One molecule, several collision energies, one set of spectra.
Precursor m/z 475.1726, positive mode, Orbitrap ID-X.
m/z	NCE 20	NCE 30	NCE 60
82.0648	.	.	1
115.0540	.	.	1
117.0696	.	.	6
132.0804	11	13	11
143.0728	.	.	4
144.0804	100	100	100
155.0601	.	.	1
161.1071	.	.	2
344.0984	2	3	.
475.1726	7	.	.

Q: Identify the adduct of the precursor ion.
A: [M+H]+
Q: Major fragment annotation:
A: 144.0804 C10H10N+; 132.0804 C9H10N+
Q: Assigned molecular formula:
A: C24H30N2O4S2
Q: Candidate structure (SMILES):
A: CC(C)(C)c1ccc(S(=O)(=O)C2CS(=O)(=O)CC2NCCc2c[nH]c3ccccc23)cc1
